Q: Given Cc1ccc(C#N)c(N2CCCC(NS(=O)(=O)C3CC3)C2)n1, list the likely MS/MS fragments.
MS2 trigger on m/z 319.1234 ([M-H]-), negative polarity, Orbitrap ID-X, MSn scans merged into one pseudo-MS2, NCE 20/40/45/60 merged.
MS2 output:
41.0144 50
61.9705 357 NOS-
63.9623 407 O2S-
78.9733 384 HNO2S-
79.9810 591 H2NO2S-
105.0012 110 C3H5O2S-
120.0122 999 C3H6NO2S-
132.0565 277 C7H6N3-
319.1232 633 C15H19N4O2S-
